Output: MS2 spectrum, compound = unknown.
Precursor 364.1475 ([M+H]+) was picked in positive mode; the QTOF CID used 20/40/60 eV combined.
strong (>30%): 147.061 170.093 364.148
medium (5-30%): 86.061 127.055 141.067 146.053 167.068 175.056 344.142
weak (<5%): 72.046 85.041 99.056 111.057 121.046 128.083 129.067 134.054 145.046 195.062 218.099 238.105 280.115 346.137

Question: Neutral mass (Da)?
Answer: 363.1394
Question: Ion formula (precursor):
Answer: C18H20F2N3O3+
Question: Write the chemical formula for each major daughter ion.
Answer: 344.142 C18H19FN3O3+, 167.068 C10H9F2+, 127.055 C7H8FO+, 86.061 C4H8NO+, 85.041 C3H5N2O+
Question: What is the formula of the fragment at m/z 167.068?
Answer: C10H9F2+
Question: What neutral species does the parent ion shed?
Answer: FH (hydrogen fluoride) to 344.142
Question: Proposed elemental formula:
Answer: C18H19F2N3O3
Question: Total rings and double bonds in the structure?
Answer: 10
Question: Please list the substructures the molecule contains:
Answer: amide; benzene ring; morpholine; aryl fluoride
Question: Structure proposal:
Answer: Cc1nnc(C2CN(C(=O)C3CC(F)(c4cccc(F)c4)C3)CCO2)o1
